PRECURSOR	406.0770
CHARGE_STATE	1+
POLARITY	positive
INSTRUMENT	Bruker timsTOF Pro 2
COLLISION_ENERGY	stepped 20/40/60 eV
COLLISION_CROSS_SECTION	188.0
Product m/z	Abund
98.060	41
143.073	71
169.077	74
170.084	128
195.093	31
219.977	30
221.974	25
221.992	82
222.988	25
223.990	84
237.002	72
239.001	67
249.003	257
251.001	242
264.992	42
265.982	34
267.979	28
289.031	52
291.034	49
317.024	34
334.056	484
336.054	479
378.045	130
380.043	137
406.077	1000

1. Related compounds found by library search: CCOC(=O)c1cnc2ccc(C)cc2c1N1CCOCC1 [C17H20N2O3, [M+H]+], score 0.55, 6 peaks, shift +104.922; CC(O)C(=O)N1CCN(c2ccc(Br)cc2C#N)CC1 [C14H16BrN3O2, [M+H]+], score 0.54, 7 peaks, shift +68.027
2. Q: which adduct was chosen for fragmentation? [M+H]+
3. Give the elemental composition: C18H20BrN3O3
4. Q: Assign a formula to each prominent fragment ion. 378.045 C16H17BrN3O3+; 334.056 C15H17BrN3O+; 249.003 C11H10BrN2+; 221.992 C10H9BrN+; 98.060 C5H8NO+
5. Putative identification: ethyl 6-bromo-4-(3-carbamoylpyrrolidin-1-yl)-8-methylquinoline-3-carboxylate
6. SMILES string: CCOC(=O)c1cnc2c(C)cc(Br)cc2c1N1CCC(C(N)=O)C1
